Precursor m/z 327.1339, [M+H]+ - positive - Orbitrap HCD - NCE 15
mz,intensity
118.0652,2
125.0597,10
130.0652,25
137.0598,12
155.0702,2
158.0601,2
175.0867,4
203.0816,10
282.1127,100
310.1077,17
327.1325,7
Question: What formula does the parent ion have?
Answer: C18H19N2O4+
Question: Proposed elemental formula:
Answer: C18H18N2O4
Question: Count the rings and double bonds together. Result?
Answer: 11
Question: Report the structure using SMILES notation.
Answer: c1ccc2c(c1)CC(C(N)=O)N2C(=O)COc1ccccc1OC
